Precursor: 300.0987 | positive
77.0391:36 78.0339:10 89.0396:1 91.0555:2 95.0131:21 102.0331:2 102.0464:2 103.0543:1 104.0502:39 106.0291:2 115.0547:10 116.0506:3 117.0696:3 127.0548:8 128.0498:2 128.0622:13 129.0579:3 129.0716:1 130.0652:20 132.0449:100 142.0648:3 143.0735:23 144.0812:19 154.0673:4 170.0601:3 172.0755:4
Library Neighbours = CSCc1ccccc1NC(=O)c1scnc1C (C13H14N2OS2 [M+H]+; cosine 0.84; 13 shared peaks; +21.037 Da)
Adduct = [M+H]+
Candidate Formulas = C11H20F2NO2PS (-2.1 ppm), C18H12F3N (-2.5 ppm), C15H13N3O4 (+2.7 ppm), C10H14ClN7O2 (+5.6 ppm), C9H22N3O2PS2 (+7.8 ppm); 38 CHNOPSFCl formulas within 10 ppm
Formula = C15H13N3O4
Precursor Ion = C15H14N3O4+
Smiles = O=C(Nc1cccc(CN2C(=O)CNC2=O)c1)c1ccco1
Name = N-{3-[(2,5-dioxoimidazolidin-1-yl)methyl]phenyl}furan-2-carboxamide
Instrument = Bruker timsTOF Pro 2
Collision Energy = 60 eV
Ccs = 163.3
